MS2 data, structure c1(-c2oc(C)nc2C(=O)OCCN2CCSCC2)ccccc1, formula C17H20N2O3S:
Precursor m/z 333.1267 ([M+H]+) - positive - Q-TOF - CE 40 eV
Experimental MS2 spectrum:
ProductMz: 74.0060,84.0807,102.0376,104.0334,130.0692,132.0646,158.0603,186.0560
height: 124,22,526,33,999,56,24,36
CCS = 178.7
